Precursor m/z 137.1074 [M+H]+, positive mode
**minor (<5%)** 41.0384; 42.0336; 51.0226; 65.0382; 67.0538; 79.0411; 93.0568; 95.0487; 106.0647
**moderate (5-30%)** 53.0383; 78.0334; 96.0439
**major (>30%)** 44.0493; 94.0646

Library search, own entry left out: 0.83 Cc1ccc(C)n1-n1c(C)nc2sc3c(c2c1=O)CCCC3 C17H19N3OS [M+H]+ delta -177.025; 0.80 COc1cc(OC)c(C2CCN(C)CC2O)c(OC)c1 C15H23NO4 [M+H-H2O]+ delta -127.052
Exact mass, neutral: 136.1000
Possible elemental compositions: C8H12N2 (+0.6 ppm)
What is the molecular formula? C8H12N2
Fragmentation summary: 106.0647 C7H8N+, 94.0646 C6H8N+, 78.0334 C5H4N+, 44.0493 C2H6N+, 42.0336 C2H4N+
Q: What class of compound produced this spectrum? Organonitrogen compounds / Amines
Natural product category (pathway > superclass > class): Alkaloids / Nicotinic acid alkaloids / Pyridine alkaloids
Structure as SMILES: c1ccc(CCNC)nc1
Compound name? betahistine
MS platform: Orbitrap ID-X
CE: NCE 60
